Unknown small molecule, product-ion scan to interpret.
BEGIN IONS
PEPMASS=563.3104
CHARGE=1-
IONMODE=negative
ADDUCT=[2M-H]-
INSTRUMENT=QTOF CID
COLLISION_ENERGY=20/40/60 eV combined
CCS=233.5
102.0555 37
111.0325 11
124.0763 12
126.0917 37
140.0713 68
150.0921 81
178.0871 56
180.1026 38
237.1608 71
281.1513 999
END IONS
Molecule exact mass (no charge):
282.1580
Q: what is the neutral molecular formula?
C14H22N2O4
Identify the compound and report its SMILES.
CCN(CC(=O)O)C(=O)C1CC(=O)N(C2CCCC2)C1
Which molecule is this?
2-[1-(1-cyclopentyl-5-oxopyrrolidin-3-yl)-N-ethylformamido]acetic acid
